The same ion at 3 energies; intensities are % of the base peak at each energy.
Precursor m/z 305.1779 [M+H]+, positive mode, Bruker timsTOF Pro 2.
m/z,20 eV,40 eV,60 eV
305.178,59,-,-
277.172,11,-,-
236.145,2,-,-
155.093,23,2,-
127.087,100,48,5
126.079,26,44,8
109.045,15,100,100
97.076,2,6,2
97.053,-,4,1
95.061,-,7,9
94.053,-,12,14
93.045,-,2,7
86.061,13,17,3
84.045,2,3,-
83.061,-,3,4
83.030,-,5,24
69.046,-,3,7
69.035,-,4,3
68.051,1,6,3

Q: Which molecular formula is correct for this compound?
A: C16H21FN4O
Q: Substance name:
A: (3R,4S)-N-[4-(2-fluorophenyl)butan-2-yl]-4-(1H-1,2,3-triazol-1-yl)oxolan-3-amine
Q: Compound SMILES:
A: CC(CCc1ccccc1F)NC1COCC1n1ccnn1
